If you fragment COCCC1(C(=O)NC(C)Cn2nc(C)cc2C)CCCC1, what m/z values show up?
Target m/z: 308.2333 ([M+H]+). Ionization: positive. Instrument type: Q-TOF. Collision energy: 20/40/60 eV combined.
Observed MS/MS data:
67.0546 (11, C5H7+), 95.0861 (100, C7H11+), 127.1126 (16, C8H15O+), 137.1080 (12, C8H13N2+), 155.1074 (8, C9H15O2+), 180.1388 (15, C11H18NO+), 212.1650 (49, C12H22NO2+), 308.2337 (43, C17H30N3O2+)
CCS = 174.3
